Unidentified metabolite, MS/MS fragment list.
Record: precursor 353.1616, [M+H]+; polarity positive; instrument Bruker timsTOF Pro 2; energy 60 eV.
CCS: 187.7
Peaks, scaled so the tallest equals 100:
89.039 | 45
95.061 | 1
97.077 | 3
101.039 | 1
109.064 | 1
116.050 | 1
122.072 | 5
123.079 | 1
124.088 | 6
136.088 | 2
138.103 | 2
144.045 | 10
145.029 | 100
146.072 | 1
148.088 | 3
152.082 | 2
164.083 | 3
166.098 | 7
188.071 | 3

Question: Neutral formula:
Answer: C19H20N4O3
Question: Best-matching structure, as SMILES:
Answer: CN(C)c1nccc(C2CN(C(=O)c3cc4ccccc4o3)CCO2)n1
